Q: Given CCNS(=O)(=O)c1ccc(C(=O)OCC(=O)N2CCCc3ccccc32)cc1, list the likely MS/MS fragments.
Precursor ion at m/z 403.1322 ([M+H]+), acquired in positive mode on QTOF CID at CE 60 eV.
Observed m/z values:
over 30%: 121.0289 / 148.0761 | 5 to 30%: 75.0230 / 77.0386 / 91.0544 / 92.0504 / 93.0337 / 105.0338 / 118.0656 / 120.0810 / 136.0761 / 212.0384
CCS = 203.5
